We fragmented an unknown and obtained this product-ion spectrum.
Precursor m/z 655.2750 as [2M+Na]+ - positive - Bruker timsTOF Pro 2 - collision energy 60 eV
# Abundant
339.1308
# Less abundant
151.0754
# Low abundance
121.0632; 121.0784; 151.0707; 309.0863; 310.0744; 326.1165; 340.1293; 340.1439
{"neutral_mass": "316.1423", "precursor_ion": "C34H40N4NaO8+", "fragments": "339.1308 C17H20N2NaO4+; 151.0754 C9H11O2+", "formula": "C17H20N2O4", "rdbe": "9", "groups": "amide; methoxy; benzene ring", "smiles": "COc1ccc(OC)c(CN(C(=O)c2cc(C)no2)C2CC2)c1"}
